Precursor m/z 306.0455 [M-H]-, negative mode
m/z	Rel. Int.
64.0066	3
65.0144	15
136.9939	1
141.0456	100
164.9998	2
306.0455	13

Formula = C15H9N5OS
Precursor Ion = C15H8N5OS-
Smiles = c1(-c2ccco2)nnc2sc(-c3c[nH]c4ccccc34)nn12
Instrument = Orbitrap ID-X, MSn scans merged into one pseudo-MS2
Collision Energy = NCE 20/30/40/60 merged
